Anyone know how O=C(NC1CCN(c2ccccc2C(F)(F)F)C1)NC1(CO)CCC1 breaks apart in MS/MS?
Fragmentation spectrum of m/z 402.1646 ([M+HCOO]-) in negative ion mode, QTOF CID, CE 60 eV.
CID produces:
98.0243 (999), 109.0412 (101), 126.0564 (193), 134.0400 (118), 145.0262 (98), 148.0570 (279), 160.0379 (658), 174.0553 (120), 200.0663 (93), 212.0699 (97), 229.0972 (215), 310.1169 (92)
Ion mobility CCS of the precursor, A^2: 191.0
